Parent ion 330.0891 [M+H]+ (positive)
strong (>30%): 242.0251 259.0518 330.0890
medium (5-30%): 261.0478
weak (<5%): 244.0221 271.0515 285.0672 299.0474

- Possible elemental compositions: C8H14ClF2N7O3 (+1.1 ppm), C14H14F3N3OS (+2.6 ppm), C9H15N9OS2 (-6.9 ppm); 73 CHNOPSFCl formulas within 10 ppm
- Formula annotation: C14H14F3N3OS
- Neutral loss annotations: CH5N (methylamine) to 299.0474
- Elucidated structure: c1cc(-c2nc(CNC(=O)CNC)cs2)ccc1C(F)(F)F
- Which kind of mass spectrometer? Bruker timsTOF Pro 2
- Energy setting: 20 eV
- Collision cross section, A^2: 173.4
